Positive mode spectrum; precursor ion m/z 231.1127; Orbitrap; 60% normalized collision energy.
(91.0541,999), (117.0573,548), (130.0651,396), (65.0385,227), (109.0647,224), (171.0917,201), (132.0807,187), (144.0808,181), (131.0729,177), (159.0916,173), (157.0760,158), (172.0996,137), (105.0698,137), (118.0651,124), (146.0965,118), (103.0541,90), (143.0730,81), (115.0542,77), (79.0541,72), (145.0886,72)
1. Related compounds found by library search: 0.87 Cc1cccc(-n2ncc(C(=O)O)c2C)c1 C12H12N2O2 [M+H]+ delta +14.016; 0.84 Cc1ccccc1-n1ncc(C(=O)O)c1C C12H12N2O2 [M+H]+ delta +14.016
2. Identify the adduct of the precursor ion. [M+H]+
3. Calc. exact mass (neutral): 230.1055
4. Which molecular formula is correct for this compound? C13H14N2O2
5. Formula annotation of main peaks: 172.0996 C11H12N2+, 171.0917 C11H11N2+, 159.0916 C10H11N2+, 157.0760 C10H9N2+, 91.0541 C7H7+
6. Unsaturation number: 8
7. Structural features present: carboxylic acid, benzene ring, pyrazole
8. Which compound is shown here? 5-ethyl-1-(3-methylphenyl)-1H-pyrazole-4-carboxylic acid
9. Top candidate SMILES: CCc1c(C(=O)O)cnn1-c1cccc(C)c1
